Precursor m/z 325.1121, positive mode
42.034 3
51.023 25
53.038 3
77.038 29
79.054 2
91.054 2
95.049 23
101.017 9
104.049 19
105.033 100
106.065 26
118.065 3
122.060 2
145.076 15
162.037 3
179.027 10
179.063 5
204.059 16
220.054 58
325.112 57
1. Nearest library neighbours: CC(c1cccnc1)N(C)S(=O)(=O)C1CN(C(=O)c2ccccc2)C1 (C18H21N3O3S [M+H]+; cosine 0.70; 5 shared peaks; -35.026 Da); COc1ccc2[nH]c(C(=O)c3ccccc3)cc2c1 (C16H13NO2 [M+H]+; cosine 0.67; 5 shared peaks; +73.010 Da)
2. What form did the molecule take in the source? [M+H]+
3. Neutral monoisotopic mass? 324.1045
4. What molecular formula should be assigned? C17H16N4OS
5. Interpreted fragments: 220.054 C10H10N3OS+; 105.033 C7H5O+; 77.038 C6H5+
6. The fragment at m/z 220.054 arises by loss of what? C7H7N
7. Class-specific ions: 105.033 = benzoyl, 77.038 = phenyl
8. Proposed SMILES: O=C(NC(=S)NC1=NN(c2ccccc2)CC1)c1ccccc1
9. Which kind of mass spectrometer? Orbitrap ID-X, MSn scans merged into one pseudo-MS2
10. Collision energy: NCE 15/20/40/60 merged
